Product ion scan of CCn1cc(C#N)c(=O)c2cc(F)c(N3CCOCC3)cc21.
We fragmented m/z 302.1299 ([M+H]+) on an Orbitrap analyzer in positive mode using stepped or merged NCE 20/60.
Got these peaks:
210.0662 28
214.0414 25
215.0489 228
230.0726 120
272.0833 21
274.0988 153
302.1302 999
